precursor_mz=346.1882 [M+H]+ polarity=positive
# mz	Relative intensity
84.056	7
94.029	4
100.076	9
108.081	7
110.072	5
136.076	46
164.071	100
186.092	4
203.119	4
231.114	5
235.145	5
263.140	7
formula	C17H23N5O3
smiles	COC1CC(c2nncn2C)N(C(=O)c2noc3c2CCCCC3)C1
instrument	Bruker timsTOF Pro 2
collision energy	40 eV
ccs	184.6
